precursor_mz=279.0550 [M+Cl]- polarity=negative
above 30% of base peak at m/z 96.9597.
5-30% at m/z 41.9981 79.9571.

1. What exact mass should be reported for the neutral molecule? 244.0859
2. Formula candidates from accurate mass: C8H15F3N2OS (-0.5 ppm), C10H13FN2O4 (-1.4 ppm), C12H17ClO3 (-4.2 ppm); 10 CHNOPSFCl formulas within 5 ppm
3. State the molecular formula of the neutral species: C10H13FN2O4
4. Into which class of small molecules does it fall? Nucleosides, nucleotides, and analogues > Pyrimidine nucleosides > Pyrimidine 2,3-dideoxyribonucleosides
5. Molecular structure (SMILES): C1C(F)C(CO)OC1n1cc(C)c(=O)[nH]c1=O
6. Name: Alovudine
7. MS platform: Orbitrap ID-X
8. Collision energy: NCE 60
